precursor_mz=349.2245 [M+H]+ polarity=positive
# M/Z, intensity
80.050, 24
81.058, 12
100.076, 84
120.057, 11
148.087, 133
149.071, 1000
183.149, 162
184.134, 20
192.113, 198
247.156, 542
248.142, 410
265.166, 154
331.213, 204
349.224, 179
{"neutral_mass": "348.2161", "candidate_formulas": "C15H29FN4O4 (-0.2 ppm), C18H28N4O3 (+3.1 ppm), C15H32N4O3S (-6.6 ppm), C11H25FN10O2 (+7.5 ppm); 20 CHNOPSFCl formulas within 10 ppm", "formula": "C18H28N4O3", "precursor_ion": "C18H29N4O3+", "fragments": "331.213 C18H27N4O2+; 247.156 C13H19N4O+; 149.071 C8H9N2O+", "neutral_losses": "H2O (water) to 331.213", "diagnostic_ions": "100.076 = methylene-morpholinium", "name": "N-{[4-(5-cyclopropyl-1-methyl-1H-pyrazole-3-carbonyl)morpholin-3-yl]methyl}pentanamide", "smiles": "Cn1nc(C(=O)N2CCOCC2CNC(=O)CCCC)cc1C1CC1", "instrument": "Bruker timsTOF Pro 2", "collision_energy": "20/40/60 eV combined", "ccs": "189.5"}
